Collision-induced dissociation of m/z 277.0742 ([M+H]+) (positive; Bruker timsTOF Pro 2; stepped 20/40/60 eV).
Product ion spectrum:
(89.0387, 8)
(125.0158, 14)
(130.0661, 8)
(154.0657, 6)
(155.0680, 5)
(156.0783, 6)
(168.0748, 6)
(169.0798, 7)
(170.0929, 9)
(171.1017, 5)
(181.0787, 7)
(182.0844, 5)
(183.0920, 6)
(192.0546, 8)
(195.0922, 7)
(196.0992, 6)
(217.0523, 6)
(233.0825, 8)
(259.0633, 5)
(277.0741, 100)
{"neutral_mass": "276.0666", "fragments": "233.0825 C13H14ClN2+, 125.0158 C7H6Cl+, 89.0387 C7H5+", "neutral_losses": "CO2 (carbon dioxide) to 233.0825", "formula": "C14H13ClN2O2", "rdbe": "9", "smiles": "Cc1ccc(-n2ncc(C(=O)O)c2C2CC2)cc1Cl"}
